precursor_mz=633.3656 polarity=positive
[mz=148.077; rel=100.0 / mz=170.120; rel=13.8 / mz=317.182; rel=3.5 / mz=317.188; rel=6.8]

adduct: [2M+H]+
formula: C18H24N2O3
precursor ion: C36H49N4O6+
fragments: 317.188 C18H25N2O3+; 148.077 C9H10NO+
smiles: C1CNC(C(=O)N2CCC3(CCOCC3)C2)c2ccccc2O1
instrument: Bruker timsTOF Pro 2
collision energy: 60 eV
ccs: 249.1
